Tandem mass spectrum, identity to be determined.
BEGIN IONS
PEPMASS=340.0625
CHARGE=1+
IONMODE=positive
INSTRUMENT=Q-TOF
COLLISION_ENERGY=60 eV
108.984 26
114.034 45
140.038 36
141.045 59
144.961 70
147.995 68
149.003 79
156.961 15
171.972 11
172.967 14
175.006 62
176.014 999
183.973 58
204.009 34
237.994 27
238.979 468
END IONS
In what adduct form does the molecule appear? [M+H]+. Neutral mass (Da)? 339.0541. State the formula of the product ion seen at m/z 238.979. C10H5Cl2N2O+. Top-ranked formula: C15H15Cl2N3O2. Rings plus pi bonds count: 9. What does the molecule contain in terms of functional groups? amide; benzene ring; pyrazole; aryl chloride. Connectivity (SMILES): CC1(NC(=O)c2ccn(-c3ccc(Cl)c(Cl)c3)n2)CCOC1. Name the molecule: 1-(3,4-dichlorophenyl)-N-(3-methyloxolan-3-yl)-1H-pyrazole-3-carboxamide.
